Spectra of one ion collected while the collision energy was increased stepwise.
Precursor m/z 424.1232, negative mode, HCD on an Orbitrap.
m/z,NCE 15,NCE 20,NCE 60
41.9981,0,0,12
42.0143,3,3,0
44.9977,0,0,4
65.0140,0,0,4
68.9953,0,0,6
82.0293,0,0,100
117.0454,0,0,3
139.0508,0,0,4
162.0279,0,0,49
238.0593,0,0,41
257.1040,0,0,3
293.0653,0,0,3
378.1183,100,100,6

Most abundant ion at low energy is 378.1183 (C17H15F3N5O2-); at high energy it is 82.0293 (C4H4NO-).
{"adduct": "[M+HCOO]-", "fragments": "378.1183 C17H15F3N5O2-; 238.0593 C11H7F3N3-; 162.0279 C5H3F3N3-; 82.0293 C4H4NO-; 41.9981 CNO-", "formula": "C17H16F3N5O2", "smiles": "O=C1CC(CNC(=O)c2cccc(Nc3nccc(C(F)(F)F)n3)c2)CN1"}
